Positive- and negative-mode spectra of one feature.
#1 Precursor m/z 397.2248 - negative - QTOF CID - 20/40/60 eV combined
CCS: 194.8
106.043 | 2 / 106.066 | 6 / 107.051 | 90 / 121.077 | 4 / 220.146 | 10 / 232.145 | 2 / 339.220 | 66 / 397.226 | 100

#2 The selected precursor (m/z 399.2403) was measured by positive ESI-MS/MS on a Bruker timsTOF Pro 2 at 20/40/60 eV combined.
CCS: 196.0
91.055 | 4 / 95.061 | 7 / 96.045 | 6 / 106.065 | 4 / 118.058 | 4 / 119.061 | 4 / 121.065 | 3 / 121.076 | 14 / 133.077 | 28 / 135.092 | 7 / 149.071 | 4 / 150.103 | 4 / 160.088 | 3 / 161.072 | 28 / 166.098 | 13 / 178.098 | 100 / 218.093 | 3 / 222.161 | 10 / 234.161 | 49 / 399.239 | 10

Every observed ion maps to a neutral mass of 398.2321 from 397.2248 as [M-H]-; 398.2330 from 399.2403 as [M+H]+.
Formula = C22H30N4O3
Fragments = from the [M-H]- precursor, 339.220 C20H27N4O-, 220.146 C12H18N3O-, 121.077 C7H9N2-, 107.051 C7H7O-, 106.066 C7H8N-
Smiles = Cc1ccccc1OCC(=O)NCC1CC(=O)N(C(C)(C)C)C1c1cnn(C)c1
